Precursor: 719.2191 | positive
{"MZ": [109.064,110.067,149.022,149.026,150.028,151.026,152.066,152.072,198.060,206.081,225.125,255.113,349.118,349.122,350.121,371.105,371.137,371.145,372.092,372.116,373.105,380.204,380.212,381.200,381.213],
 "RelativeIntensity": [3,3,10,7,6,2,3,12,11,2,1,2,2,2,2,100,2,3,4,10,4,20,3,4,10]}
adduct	[2M+Na]+
neutral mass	348.1144
formula	C17H20N2O4S
fragments	198.060 C9H12NO2S+; 152.072 C8H10NO2+
smiles	Oc1cc(C(=O)NC(C)c2cccc(S(=O)(=O)NC)c2)ccc1C
instrument	Bruker timsTOF Pro 2
collision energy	60 eV
ccs	255.9
